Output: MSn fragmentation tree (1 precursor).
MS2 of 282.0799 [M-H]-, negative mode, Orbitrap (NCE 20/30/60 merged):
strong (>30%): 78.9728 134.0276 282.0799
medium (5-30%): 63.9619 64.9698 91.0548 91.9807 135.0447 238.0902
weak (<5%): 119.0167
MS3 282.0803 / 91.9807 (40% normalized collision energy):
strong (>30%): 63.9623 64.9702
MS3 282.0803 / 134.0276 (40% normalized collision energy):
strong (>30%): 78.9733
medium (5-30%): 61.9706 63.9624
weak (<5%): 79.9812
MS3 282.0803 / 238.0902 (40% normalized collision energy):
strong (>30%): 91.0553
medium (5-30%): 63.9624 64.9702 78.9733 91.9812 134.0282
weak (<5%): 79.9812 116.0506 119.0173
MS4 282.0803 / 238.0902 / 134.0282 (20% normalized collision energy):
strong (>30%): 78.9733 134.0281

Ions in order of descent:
C13H16NO4S-, minus C12H14O2 gives CH2NO2S-
C13H16NO4S-, minus C9H8O2 gives C4H8NO2S-
C13H16NO4S-, minus CO2 gives C12H16NO2S-, minus C8H8 gives C4H8NO2S-
{"formula": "C13H17NO4S", "smiles": "O=C(O)c1cccc(CCNS(=O)(=O)CC2CC2)c1"}
